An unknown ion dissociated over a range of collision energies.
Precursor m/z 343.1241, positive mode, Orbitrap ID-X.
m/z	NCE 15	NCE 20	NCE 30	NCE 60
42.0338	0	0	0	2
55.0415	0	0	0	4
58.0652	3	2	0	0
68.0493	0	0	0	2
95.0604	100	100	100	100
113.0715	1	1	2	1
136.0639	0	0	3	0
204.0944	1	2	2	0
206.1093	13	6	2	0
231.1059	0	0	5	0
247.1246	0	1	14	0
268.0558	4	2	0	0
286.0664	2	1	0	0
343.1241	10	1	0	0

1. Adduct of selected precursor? [M+H]+
2. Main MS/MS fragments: 206.1093 C11H13FN3+, 95.0604 C5H7N2+
3. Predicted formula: C14H19FN4O3S
4. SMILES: CC(CO)NS(=O)(=O)c1cc(F)ccc1NCc1ccn(C)n1
